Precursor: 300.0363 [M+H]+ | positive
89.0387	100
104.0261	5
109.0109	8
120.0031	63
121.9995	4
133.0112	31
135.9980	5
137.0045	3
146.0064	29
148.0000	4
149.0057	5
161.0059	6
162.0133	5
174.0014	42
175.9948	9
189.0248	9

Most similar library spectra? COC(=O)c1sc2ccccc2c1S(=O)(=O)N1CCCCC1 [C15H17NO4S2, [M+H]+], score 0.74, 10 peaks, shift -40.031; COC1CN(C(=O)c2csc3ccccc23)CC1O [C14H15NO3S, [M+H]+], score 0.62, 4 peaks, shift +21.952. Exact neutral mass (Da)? 299.0286. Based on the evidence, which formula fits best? C12H13NO4S2. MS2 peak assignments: 162.0133 C9H6OS+; 161.0059 C9H5OS+; 133.0112 C8H5S+. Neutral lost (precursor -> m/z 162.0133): C3H8NO3S. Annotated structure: COC(=O)c1sc2ccccc2c1S(=O)(=O)N(C)C. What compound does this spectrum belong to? methyl 3-(dimethylsulfamoyl)-1-benzothiophene-2-carboxylate. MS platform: Bruker timsTOF Pro 2. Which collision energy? 60 eV. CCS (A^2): 156.6.
